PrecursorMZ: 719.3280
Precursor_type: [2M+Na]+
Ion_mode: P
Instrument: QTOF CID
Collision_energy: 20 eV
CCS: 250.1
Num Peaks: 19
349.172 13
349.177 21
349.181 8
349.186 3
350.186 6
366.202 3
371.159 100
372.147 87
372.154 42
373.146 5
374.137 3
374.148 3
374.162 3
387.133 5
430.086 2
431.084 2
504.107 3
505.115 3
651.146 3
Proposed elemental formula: C18H24N2O5.
